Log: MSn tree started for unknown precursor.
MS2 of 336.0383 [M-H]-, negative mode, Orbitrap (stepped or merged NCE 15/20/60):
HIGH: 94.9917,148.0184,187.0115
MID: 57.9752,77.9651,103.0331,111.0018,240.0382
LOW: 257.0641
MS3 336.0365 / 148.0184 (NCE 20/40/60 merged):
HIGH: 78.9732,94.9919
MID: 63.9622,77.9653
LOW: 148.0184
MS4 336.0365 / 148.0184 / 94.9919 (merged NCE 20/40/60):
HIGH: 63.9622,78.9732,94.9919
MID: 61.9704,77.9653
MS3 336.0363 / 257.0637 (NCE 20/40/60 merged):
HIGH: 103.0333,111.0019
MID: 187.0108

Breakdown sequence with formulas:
C8H14N7O2S3-, minus C5H8N4S2 gives C3H6N3O2S-, minus C3H3N gives H3N2O2S-
C8H14N7O2S3-, minus HNO2S gives C8H13N6S2-
1. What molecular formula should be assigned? C8H15N7O2S3
2. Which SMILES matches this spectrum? NC(N)=Nc1nc(CSCCC(N)=NS(N)(=O)=O)cs1
3. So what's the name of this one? famotidine
